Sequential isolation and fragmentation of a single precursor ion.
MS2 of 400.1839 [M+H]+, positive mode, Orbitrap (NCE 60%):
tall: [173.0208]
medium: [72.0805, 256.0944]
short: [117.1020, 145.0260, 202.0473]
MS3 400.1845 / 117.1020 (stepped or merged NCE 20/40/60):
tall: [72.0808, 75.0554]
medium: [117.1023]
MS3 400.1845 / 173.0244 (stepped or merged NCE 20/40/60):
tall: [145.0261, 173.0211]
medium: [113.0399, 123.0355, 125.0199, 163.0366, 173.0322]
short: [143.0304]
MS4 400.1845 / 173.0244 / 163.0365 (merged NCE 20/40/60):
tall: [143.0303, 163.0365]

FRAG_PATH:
C19H25F3N3O3+, minus C14H12F3NO2 gives C5H13N2O+
Provide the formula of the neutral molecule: C19H24F3N3O3. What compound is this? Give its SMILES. CC(C)N(CC(N)=O)C(=O)C1CCN(C(=O)c2ccc(C(F)(F)F)cc2)CC1.
